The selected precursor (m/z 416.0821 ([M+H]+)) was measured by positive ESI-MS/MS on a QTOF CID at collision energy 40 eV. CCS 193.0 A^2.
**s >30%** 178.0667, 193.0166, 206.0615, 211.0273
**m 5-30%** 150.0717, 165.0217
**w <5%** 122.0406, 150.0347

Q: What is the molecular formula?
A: C20H15ClFN3O4
Q: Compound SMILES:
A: O=C(OCc1cc(=O)n2cc(Cl)ccc2n1)C1CCN(c2ccc(F)cc2)C1=O
Q: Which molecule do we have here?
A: {7-chloro-4-oxo-4H-pyrido[1,2-a]pyrimidin-2-yl}methyl 1-(4-fluorophenyl)-2-oxopyrrolidine-3-carboxylate
